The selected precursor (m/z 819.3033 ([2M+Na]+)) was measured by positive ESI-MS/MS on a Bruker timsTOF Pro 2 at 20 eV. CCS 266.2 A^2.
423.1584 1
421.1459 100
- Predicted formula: C18H21F3N4O3
- How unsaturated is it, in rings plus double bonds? 9
